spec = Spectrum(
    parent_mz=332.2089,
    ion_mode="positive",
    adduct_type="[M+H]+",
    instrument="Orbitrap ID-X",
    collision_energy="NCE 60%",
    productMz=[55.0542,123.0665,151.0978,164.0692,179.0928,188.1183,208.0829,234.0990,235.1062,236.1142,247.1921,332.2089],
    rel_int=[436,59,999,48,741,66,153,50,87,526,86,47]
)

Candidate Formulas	C14H26FN5O3 (-1.0 ppm), C17H25N5O2 (+2.4 ppm), C11H27F2N5O4 (-4.5 ppm), C12H26ClN9 (+5.0 ppm); 10 CHNOPSFCl formulas within 5 ppm
Formula	C17H25N5O2
Groups	imidazole, pyrimidine
Smiles	CC1CCC(N2CCCn3c2nc2c3c(=O)n(C)c(=O)n2C)CC1
